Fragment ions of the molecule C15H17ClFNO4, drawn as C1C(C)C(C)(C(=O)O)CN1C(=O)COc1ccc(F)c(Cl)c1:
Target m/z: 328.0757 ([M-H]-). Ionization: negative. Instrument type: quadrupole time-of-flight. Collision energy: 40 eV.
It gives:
tall, 30-100%	144.9864 [C6H3ClFO-]
medium, 5-30%	142.0873 [C7H12NO2-] 144.0018
short, 0-5%	109.0091 [C6H2FO-] 202.0081 [C8H6ClFNO2-] 226.0801 [C12H14ClFN-]
CCS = 188.3
